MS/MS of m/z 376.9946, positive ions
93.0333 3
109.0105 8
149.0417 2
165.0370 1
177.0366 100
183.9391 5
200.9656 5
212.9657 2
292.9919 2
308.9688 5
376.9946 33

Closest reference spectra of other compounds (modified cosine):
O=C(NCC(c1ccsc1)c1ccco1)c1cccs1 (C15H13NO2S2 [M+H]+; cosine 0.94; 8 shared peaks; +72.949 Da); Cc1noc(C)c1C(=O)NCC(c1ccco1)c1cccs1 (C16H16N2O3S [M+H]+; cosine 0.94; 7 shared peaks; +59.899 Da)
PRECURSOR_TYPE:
[M+H]+
Calculate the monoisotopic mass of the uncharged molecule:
375.9881
So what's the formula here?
C16H13BrN2O2S
Annotated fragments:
308.9688 C12H10BrN2OS+, 200.9656 C6H6BrN2O+, 183.9391 C6H3BrNO+, 177.0366 C10H9OS+, 109.0105 C6H5S+
2D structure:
O=C(NCC(c1ccsc1)c1ccco1)c1cncc(Br)c1
Instrument:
Orbitrap ID-X
Which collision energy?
NCE 20
